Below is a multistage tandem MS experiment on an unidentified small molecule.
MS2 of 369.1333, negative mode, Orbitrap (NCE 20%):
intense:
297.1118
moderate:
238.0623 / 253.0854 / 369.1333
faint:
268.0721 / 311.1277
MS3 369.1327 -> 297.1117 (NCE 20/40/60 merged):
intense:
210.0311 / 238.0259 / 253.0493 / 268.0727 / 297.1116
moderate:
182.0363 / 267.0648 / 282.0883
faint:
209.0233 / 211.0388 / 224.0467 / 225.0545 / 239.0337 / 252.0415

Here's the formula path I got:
C21H21O6- -(C3H4O2)-> C18H17O4-
What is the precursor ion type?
[M-H]-
Which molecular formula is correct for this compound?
C21H22O6
Give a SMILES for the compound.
CCOc1cc2c(C(=O)O)cc3ccc(OC)c(OCC)c3c2cc1OC
